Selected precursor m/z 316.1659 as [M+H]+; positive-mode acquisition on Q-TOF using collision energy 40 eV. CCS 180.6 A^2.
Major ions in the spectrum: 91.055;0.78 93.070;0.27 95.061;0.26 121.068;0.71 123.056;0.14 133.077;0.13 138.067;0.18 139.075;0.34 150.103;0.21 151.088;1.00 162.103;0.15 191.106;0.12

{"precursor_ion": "C17H22N3O3+", "formula": "C17H21N3O3", "groups": "amide; benzene ring; pyrazole", "smiles": "c1(C)ccc(OCC(=O)NC2CCOC2c2ccnn2C)cc1"}
